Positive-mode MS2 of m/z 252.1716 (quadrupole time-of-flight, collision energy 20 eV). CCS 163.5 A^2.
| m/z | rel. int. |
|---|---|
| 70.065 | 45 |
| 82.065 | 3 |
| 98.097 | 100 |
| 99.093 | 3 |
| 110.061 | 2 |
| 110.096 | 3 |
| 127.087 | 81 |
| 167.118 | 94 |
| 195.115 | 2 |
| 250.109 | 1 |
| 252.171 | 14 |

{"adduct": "[M+H]+", "formula": "C13H21N3O2", "fragments": "167.118 C9H15N2O+; 127.087 C6H11N2O+; 99.093 C5H11N2+; 98.097 C6H12N+; 70.065 C4H8N+", "groups": "amide, tertiary amine", "smiles": "N(C(=O)CN(CC(=O)NC1CC1)C1CC1)C1CC1"}
